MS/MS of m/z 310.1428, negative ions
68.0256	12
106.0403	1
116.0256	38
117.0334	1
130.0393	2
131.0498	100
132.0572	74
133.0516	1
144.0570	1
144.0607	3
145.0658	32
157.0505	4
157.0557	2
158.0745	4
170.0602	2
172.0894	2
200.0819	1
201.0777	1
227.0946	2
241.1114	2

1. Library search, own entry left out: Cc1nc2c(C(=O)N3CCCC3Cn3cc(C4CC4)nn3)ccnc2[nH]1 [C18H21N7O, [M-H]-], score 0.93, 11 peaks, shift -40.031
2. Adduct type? [M-H]-
3. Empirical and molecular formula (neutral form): C15H17N7O
4. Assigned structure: Cc1nc2c(C(=O)N3CCCC3Cn3ccnn3)ccnc2[nH]1
5. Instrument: Bruker timsTOF Pro 2
6. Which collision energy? 60 eV
7. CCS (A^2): 169.8
